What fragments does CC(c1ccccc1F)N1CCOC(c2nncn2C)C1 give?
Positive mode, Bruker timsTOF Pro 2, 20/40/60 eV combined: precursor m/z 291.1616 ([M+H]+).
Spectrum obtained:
S [> 30 %]: 169.109 123.061 103.055
M [5–30 %]: 291.162 98.072 96.057 86.061 84.056 77.039
W [≤ 5 %]: 140.083 114.067 72.045
CCS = 162.3
